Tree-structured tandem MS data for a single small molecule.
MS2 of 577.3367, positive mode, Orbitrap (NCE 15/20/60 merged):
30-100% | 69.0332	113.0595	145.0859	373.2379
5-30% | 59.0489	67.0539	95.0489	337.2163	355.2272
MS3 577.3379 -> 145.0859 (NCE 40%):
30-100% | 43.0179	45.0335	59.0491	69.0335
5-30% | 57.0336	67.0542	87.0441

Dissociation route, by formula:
C32H49O9+ -(C25H36O6)-> C7H13O3+
ADDUCT	[M+H]+
FORMULA	C32H48O9
CLASS	Steroid lactones
SMILES	COC1CC(OC2CCC3(C)C(CCC4C3CCC3(C)C(C5=CC(=O)OC5)C(OC(C)=O)CC43O)C2)OC(C)C1O
NAME	Oleandrin
